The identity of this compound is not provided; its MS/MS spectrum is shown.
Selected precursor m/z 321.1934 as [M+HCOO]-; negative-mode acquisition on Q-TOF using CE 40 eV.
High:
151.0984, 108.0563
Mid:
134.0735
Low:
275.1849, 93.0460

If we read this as [M+HCOO]-, the neutral should be 321.1934 - 44.9982 = 276.1952 Da.
Within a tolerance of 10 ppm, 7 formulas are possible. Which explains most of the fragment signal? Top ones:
C15H24N4O +0.7 ppm, 100%
C13H29N2O2P -5.3 ppm, 94%
C14H28O5 +5.5 ppm, 62%
C8H21FN10 +6.3 ppm, 100%
Although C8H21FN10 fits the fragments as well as C15H24N4O does, the formula is C15H24N4O (+0.7 ppm, RDBE 6).
Identify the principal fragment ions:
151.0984 C7H11N4-, loss of C9H14O3
134.0735 C7H8N3-, loss of C9H17NO3
108.0563 C5H6N3-, loss of C11H19NO3
93.0460 C5H5N2-, loss of C11H20N2O3
Annotation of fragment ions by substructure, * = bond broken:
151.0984 *NCCNc1ccc(C)nn1
134.0735 *CCNc1ccc(C)nn1
108.0563 *Nc1ccc(C)nn1
93.0460 *c1ccc(C)nn1
Output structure Cc1ccc(NCCNC(=O)CCC2CCCC2)nn1, formula C15H24N4O.
